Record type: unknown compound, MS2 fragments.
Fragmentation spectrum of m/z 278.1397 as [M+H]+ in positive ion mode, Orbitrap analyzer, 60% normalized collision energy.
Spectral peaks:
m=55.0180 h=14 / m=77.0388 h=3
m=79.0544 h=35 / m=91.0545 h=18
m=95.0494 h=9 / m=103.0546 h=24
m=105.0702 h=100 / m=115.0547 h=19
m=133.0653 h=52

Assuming [M+H]+, what neutral mass results? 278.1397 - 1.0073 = 277.1324 Da.
There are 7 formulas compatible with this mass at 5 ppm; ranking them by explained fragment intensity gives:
C15H19NO4 +3.7 ppm, 100%
C16H15N5 -1.2 ppm, 73%
C8H19N7O2S +1.2 ppm, 66%
C13H21F2NOS +4.4 ppm, 66%
Assigning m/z 133.0653 as C9H9O+ works for C15H19NO4; the same peak has no subformula in C16H15N5.
C15H19NO4 was retained as the molecular formula: +3.7 ppm, RDBE 7, best fragment agreement.
Explaining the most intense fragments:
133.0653 C9H9O+, loss of C6H11NO3
115.0547 C9H7+, loss of C6H13NO4
105.0702 C8H9+, loss of C7H11NO4
103.0546 C8H7+, loss of C7H13NO4
79.0544 C6H7+, loss of C9H13NO4
Structure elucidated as c1cccc(C(=O)N2CCC(OC)(C(=O)O)C2)c1CC; its formula is C15H19NO4.
